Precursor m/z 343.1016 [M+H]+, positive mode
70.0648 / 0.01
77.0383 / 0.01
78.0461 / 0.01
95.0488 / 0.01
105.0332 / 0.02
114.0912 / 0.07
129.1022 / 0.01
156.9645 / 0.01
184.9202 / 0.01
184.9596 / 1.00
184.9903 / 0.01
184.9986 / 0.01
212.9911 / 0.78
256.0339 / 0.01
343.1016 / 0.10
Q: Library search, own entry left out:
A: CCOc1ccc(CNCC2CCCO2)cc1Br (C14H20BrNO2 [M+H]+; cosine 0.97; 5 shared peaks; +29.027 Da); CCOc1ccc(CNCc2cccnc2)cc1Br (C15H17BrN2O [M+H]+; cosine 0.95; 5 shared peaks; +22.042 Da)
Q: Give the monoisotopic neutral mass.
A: 342.0943
Q: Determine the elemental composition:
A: C15H23BrN2O2
Q: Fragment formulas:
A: 212.9911 C9H10BrO+, 184.9596 C7H6BrO+, 114.0912 C6H12NO+
Q: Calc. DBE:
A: 5
Q: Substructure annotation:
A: secondary amine; tertiary amine; benzene ring; morpholine; aryl bromide
Q: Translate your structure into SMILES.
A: CCOc1ccc(CNCCN2CCOCC2)cc1Br
Q: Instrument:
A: Orbitrap ID-X
Q: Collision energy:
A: stepped or merged NCE 20/30/60
